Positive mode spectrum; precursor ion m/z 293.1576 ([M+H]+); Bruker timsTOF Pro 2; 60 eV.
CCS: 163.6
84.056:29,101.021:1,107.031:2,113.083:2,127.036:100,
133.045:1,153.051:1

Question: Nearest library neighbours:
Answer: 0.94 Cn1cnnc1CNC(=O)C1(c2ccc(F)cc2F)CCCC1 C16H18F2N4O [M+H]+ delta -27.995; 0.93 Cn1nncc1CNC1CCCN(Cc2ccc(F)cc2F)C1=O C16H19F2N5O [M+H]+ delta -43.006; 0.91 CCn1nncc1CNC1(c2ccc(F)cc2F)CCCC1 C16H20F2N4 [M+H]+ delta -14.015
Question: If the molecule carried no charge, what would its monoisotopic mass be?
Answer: 292.1500
Question: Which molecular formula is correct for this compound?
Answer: C15H18F2N4
Question: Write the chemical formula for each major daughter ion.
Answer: 127.036 C7H5F2+, 84.056 C3H6N3+
Question: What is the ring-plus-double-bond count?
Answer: 8
Question: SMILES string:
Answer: Cn1nncc1CNC1(c2ccc(F)cc2F)CCCC1
